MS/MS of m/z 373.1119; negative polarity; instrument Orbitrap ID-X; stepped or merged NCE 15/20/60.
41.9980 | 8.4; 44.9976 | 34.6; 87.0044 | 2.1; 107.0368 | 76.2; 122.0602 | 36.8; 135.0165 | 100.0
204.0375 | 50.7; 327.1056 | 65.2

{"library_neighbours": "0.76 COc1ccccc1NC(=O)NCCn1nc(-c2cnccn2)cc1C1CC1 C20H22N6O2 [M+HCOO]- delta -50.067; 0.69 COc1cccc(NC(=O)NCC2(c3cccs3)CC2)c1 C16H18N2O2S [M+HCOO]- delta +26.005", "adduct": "[M+HCOO]-", "neutral_mass": "328.1147", "candidate_formulas": "C10H22FN4O3PS (+0.8 ppm), C12H20N6OS2 (-0.9 ppm), C13H19F3O6 (+1.0 ppm), C14H15F3N4O2 (-3.1 ppm), C11H24N2O5S2 (+3.1 ppm); 30 CHNOPSFCl formulas within 5 ppm", "formula": "C14H15F3N4O2", "diagnostic_ions": "41.9980 = cyanate", "smiles": "COc1cccc(NC(=O)NCCn2ccc(C(F)(F)F)n2)c1"}
